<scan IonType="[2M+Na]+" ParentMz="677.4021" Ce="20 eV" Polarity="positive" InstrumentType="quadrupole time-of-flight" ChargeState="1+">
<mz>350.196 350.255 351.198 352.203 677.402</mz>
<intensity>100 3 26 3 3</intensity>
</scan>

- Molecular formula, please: C18H25N5O
- Determine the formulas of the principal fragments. 350.196 C18H25N5NaO+
